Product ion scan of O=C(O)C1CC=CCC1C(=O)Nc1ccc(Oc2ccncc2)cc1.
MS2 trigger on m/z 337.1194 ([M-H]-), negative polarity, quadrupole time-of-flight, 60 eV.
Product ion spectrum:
"Peak m/z","rel_int"
"78.0346","19"
"79.0550","4"
"94.0293","18"
"105.0337","3"
"106.0279","8"
"107.0373","100"
"130.0666","4"
"133.0286","5"
"134.0244","41"
"143.0615","9"
"157.0772","3"
"161.0481","6"
"171.0827","5"
"184.0636","4"
"185.0724","5"
"214.0868","4"
CCS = 188.1
